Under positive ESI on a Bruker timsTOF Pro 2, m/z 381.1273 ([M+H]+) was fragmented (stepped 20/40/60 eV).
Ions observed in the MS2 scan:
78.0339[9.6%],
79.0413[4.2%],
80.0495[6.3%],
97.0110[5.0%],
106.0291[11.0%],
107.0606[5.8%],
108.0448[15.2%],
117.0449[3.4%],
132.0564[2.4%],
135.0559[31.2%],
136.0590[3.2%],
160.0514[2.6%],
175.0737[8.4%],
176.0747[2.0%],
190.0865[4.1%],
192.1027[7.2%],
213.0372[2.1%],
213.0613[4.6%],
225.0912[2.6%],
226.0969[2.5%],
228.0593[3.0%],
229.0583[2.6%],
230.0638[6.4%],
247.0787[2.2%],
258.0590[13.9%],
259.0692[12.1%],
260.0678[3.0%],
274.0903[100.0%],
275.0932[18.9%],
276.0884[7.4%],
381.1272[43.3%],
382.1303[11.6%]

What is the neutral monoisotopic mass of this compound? 380.1195
PRECURSOR_FORMULA: C21H21N2O3S+
Identify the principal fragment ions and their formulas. 274.0903 C15H16NO2S+, 135.0559 C7H7N2O+, 108.0448 C6H6NO+
Give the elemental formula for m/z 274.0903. C15H16NO2S+
Neutral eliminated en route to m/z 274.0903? C6H5NO
Neutral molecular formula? C21H20N2O3S
Index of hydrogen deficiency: 13
Detected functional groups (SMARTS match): amide; methoxy; benzene ring; pyridine; thiophene
State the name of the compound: 6,7-dimethoxy-2-(pyridine-3-carbonyl)-1-(thiophen-2-yl)-1,2,3,4-tetrahydroisoquinoline
Molecular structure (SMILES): COc1cc2c(cc1OC)CCN(C(=O)c1cccnc1)C2c1cccs1
